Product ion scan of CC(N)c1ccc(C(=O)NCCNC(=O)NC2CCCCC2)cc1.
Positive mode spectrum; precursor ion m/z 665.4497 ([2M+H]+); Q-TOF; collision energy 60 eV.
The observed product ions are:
191.1180:999 148.0765:422 174.0929:265 208.1443:120 100.1114:87 162.0919:70 234.1246:57 131.0484:45 146.0970:33 192.1158:24 105.0706:24
Collision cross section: 270.2
